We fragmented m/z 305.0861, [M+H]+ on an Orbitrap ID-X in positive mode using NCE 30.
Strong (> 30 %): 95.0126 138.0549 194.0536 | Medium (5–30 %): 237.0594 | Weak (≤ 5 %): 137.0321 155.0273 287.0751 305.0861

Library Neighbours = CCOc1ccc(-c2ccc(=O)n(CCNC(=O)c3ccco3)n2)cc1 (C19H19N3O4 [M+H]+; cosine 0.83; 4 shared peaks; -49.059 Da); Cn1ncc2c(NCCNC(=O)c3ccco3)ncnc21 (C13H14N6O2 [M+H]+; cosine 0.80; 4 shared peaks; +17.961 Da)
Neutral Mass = 304.0783
Candidate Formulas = C11H11F3N4O3 (+1.6 ppm), C6H15ClF2N8S (-2.9 ppm), C10H22Cl2N2O2S (+3.0 ppm); 29 CHNOPSFCl formulas within 5 ppm
Formula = C11H11F3N4O3
Groups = amide; furan; trifluoromethyl
Smiles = Cn1c(C(F)(F)F)nn(CCNC(=O)c2ccco2)c1=O
